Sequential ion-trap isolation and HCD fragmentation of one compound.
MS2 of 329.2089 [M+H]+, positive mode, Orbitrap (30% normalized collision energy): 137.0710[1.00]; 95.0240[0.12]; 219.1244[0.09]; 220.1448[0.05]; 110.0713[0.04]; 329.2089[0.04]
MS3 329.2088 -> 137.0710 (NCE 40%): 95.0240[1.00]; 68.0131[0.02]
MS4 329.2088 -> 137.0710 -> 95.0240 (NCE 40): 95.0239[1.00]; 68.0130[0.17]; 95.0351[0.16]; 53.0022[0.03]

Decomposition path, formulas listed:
C17H25N6O+ -(C10H16N4)-> C7H9N2O+ -(C3H6)-> C4H3N2O+
Q: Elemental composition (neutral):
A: C17H24N6O
Q: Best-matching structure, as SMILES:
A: CC(C)n1cc(C(=O)N2CCC(N(C)c3cccnn3)CC2)cn1
